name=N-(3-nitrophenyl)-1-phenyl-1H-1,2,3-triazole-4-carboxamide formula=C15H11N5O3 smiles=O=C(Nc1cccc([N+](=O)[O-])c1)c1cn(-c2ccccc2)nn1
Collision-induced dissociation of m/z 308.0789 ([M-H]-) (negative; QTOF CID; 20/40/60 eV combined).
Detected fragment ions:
Major (over 30%): m/z 116.051, 137.035 [C6H5N2O2-], 161.036, 280.073
Moderate (5 to 30%): m/z 131.037, 146.024, 158.048, 205.077, 249.067
Minor (up to 5%): m/z 107.039 [C6H5NO-], 176.024, 252.075
Ion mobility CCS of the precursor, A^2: 175.0
